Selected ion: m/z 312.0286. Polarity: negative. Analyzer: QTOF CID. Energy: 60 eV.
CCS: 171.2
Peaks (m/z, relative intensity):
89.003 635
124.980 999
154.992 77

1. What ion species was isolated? [M-H]-
2. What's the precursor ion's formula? C13H11ClNO6-
3. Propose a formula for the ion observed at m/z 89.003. C6HO-
4. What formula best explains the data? C13H12ClNO6
5. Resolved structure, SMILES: N1(C(=O)c2cc(Cl)c3c(c2)OCO3)CCOCC1C(=O)O
